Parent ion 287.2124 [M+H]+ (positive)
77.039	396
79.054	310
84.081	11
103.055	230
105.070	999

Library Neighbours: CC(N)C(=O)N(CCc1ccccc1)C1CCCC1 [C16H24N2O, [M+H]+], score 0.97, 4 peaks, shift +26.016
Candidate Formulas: C18H26N2O (+2.1 ppm), C13H26F4N2 (+6.7 ppm), C11H23FN8 (+7.5 ppm), C15H30N2OS (-9.6 ppm); 8 CHNOPSFCl formulas within 10 ppm
Formula: C18H26N2O
Precursor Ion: C18H27N2O+
Diagnostic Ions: 77.039 = phenyl
Rdbe: 7
Smiles: Cc1ccccc1CNC1(C(=O)NCC2CC2)CCCC1
Instrument: Bruker timsTOF Pro 2
Collision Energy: 60 eV
Ccs: 175.2
